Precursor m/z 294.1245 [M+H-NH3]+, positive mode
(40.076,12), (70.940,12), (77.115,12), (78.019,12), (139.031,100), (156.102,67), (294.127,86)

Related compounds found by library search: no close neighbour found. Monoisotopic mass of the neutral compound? 310.1448. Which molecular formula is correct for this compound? C16H23ClN2O2. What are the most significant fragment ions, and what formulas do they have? 156.102 C8H14NO2+; 139.031 C8H8Cl+. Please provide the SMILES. CC(c1ccccc1Cl)N(C(=O)CC(CN)CO)C1CC1. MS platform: Bruker timsTOF Pro 2. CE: 20 eV. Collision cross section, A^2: 160.0.
